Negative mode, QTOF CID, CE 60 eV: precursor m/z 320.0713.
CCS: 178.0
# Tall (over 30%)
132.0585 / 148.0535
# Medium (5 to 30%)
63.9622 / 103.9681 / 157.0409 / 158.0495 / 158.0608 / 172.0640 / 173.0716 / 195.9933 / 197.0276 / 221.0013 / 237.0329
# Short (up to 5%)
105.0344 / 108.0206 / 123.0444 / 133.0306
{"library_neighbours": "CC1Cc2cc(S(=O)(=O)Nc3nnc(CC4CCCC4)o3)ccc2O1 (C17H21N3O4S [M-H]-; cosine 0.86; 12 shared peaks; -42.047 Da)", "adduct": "[M-H]-", "neutral_mass": "321.0783", "formula": "C14H15N3O4S", "precursor_ion": "C14H14N3O4S-", "smiles": "CC1Cc2cc(S(=O)(=O)Nc3nnc(C4CC4)o3)ccc2O1"}
